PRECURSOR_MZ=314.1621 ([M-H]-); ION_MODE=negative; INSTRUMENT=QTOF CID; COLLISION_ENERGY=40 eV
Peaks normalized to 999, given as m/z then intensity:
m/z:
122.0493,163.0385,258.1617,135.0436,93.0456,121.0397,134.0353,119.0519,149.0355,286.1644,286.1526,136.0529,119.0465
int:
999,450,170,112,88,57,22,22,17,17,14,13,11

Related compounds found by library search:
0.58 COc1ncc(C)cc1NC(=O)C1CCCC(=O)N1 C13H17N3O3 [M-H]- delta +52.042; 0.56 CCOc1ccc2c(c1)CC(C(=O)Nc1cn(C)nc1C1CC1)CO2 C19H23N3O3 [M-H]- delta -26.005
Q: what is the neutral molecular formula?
C16H21N5O2
Elucidated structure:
Cc1cn2nnc(C(=O)NC(C)C3CC4CCC3C4)c2c(=O)[nH]1
Substance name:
N-(1-{bicyclo[2.2.1]heptan-2-yl}ethyl)-6-methyl-4-oxo-4H,5H-[1,2,3]triazolo[1,5-a]pyrazine-3-carboxamide
